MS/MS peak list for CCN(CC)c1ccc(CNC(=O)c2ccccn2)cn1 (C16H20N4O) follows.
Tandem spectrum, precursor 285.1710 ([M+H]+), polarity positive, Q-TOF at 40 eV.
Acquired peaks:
mz, abundance
78.0339, 8
80.0498, 17
94.0655, 15
107.0606, 27
134.0839, 12
135.0921, 100
148.1000, 16
150.0667, 21
150.1030, 83
163.1234, 93
178.0980, 70
206.1296, 66
Collision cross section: 173.0
